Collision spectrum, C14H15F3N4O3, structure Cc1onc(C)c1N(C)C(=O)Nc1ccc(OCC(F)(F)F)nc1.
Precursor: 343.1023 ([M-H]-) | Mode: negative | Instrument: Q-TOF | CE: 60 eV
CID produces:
moderate (5-30%) | 101.0141 / 107.0243 / 110.0490 / 119.0242 / 133.0271 / 177.0093
intense (>30%) | 108.0326 / 135.0197
CCS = 180.8
